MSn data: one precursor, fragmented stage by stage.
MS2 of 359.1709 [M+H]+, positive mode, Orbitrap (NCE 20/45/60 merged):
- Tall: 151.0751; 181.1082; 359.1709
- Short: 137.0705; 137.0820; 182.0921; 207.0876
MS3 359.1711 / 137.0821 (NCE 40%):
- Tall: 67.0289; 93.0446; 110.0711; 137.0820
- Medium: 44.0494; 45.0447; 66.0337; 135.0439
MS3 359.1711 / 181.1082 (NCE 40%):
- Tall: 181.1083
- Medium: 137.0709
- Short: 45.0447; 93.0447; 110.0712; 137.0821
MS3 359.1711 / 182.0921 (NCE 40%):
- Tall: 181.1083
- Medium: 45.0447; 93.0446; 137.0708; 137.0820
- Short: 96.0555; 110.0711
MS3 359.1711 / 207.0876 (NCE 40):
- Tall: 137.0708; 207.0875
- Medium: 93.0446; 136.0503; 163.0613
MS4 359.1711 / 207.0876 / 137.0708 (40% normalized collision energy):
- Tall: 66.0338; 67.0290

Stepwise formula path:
C18H23N4O4+, minus C12H14O4 gives C6H9N4+
C18H23N4O4+, minus C10H10O3 gives C8H13N4O+
C18H23N4O4+, minus C9H12O2 gives C9H11N4O2+
What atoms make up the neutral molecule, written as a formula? C18H22N4O4
Annotation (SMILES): COc1ccc(CC(=O)Nc2cc(N3CCOCC3)ncn2)cc1OC
